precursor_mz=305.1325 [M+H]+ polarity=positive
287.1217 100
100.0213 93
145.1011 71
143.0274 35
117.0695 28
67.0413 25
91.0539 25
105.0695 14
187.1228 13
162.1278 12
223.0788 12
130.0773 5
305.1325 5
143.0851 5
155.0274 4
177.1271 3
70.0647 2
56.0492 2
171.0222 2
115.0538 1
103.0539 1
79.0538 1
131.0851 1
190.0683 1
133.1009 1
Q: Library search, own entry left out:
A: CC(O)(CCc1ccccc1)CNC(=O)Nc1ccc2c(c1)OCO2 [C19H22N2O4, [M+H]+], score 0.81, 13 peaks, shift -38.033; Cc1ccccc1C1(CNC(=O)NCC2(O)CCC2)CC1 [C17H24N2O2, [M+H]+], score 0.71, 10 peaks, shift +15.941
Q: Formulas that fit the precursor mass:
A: C11H23F3N2S2 (-0.8 ppm), C16H20N2O2S (+2.2 ppm), C11H15F3N6O (-2.4 ppm), C13H19ClF2N4 (-4.6 ppm); 21 CHNOPSFCl formulas within 5 ppm
Q: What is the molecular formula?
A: C16H20N2O2S
Q: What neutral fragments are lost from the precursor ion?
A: H2O (water) to 287.1217
Q: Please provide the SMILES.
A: CC(O)(CCc1ccccc1)CNC(=O)Nc1cccs1
Q: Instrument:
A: Orbitrap ID-X
Q: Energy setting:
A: NCE 15/20/30/60 merged
